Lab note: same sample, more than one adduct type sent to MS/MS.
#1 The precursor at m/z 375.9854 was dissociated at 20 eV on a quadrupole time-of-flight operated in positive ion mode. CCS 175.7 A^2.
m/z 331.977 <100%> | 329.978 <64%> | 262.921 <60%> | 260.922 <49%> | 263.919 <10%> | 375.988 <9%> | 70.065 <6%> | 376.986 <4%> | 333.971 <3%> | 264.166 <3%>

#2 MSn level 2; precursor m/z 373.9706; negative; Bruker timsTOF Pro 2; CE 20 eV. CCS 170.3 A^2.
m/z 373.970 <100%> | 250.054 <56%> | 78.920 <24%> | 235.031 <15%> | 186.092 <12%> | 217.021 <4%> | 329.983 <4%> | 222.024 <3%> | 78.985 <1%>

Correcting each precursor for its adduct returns 374.9781 from 375.9854 as [M+H]+; 374.9779 from 373.9706 as [M-H]-.
Formula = C13H14BrNO5S
Fragments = from the [M+H]+ precursor, 260.922 C8H6BrO3S+; 70.065 C4H8N+
Smiles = CS(=O)(=O)c1cc(C(=O)N2CCCC2C(=O)O)ccc1Br
Name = (2R)-1-(4-bromo-3-methanesulfonylbenzoyl)pyrrolidine-2-carboxylic acid
